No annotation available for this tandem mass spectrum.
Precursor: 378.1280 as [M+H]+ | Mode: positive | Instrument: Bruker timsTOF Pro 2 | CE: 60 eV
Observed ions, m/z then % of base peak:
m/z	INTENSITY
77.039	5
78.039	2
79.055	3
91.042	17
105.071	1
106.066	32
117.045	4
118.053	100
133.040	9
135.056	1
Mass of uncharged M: 377.1198. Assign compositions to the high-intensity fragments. 118.053 C7H6N2+, 117.045 C7H5N2+, 106.066 C7H8N+, 91.042 C6H5N+, 77.039 C6H5+. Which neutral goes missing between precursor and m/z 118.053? C14H14NO2S. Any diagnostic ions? 77.039 = phenyl. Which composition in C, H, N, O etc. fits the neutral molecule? C21H19N3O2S. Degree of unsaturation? 14. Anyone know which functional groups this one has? aniline nitrogen, sulfonamide, benzene ring, pyridine. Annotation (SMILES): c1cnc2[nH]cc(S(=O)(=O)N(CCc3ccccc3)c3ccccc3)c2c1.
